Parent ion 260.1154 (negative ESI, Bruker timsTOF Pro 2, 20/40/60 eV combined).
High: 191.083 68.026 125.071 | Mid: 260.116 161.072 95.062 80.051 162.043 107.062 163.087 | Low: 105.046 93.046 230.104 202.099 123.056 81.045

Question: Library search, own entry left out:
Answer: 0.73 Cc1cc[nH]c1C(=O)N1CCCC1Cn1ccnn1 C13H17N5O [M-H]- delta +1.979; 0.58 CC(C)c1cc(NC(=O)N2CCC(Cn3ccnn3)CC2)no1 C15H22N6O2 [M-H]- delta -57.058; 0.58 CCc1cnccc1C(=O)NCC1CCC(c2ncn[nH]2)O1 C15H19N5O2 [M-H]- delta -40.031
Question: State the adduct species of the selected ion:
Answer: [M-H]-
Question: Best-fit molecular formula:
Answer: C12H15N5O2
Question: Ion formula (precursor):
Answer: C12H14N5O2-
Question: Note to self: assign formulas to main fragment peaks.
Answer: 191.083 C10H11N2O2-, 125.071 C6H9N2O-, 68.026 C2H2N3-
Question: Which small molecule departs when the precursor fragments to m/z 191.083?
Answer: C2H3N3
Question: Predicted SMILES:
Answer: Cc1cc[nH]c1C(=O)NC1COCC1n1ccnn1
